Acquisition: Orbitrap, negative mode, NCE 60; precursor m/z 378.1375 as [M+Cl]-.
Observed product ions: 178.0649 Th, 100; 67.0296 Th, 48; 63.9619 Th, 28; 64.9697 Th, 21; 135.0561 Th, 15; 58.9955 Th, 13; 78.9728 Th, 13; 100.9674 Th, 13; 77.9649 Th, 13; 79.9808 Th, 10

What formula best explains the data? C14H25N5O3S
Structure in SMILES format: CN1CCN(S(=O)(=O)NC2CC(Cn3cccn3)CC2O)CC1
